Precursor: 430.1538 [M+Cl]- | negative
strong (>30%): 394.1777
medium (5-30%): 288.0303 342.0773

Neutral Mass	395.1845
Formula	C22H25N3O4
Smiles	CCOC1CC(NC(=O)c2cccc(NC(=O)c3cccnc3)c2)C12CCCO2
Instrument	Orbitrap ID-X
Collision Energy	20% (normalized)
